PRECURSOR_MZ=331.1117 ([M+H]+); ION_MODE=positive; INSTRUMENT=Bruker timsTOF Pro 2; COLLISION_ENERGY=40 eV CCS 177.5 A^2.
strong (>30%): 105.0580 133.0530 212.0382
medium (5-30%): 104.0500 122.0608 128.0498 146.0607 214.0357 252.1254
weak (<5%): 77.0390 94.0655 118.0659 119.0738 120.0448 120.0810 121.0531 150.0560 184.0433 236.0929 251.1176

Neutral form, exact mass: 330.1038
Formula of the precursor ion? C17H19N2O3S+
Peak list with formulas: 252.1254 C16H16N2O+, 251.1176 C16H15N2O+, 212.0382 C9H10NO3S+, 146.0607 C9H8NO+, 133.0530 C8H7NO+, 128.0498 C9H6N+, 105.0580 C7H7N+, 104.0500 C7H6N+
Which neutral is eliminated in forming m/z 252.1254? CH3O2S
Formula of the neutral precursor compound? C17H18N2O3S
IHD? 10
Any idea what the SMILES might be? Cc1ccc(C(=O)N2CCc3ccccc32)cc1NS(C)(=O)=O
